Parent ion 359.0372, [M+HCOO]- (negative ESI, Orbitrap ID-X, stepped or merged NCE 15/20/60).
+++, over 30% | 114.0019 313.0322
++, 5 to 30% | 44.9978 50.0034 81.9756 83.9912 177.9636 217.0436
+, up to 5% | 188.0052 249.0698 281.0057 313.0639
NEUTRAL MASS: 314.0395
FORMULA: C12H14N2O4S2
FRAGMENTS: 313.0322 C12H13N2O4S2-, 177.9636 C4H4NO3S2-, 114.0019 C4H4NOS-, 83.9912 C3H2NS-, 81.9756 C3NS-
SMILES: CCN(c1cccc(O)c1)S(=O)(=O)c1csnc1OC
